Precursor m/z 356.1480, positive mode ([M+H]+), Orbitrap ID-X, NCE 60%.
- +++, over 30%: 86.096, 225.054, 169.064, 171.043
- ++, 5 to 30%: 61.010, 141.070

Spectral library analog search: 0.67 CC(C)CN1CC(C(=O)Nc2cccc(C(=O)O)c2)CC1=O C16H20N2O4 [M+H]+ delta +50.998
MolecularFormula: C20H21NO5
Exercise: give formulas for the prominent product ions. 225.054 C14H9O3+; 169.064 C12H9O+; 86.096 C5H12N+
What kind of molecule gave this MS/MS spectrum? Organic acids and derivatives > Carboxylic acids and derivatives > Amino acids, peptides, and analogues
Which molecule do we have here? N-[(3-HYDROXY-6-OXO-6H-BENZO[C]CHROMEN-4-YL)METHYL]-L-LEUCINE
Resolved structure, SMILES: CC(C)CC(NCc1c(O)ccc2c1oc(=O)c1ccccc12)C(=O)O
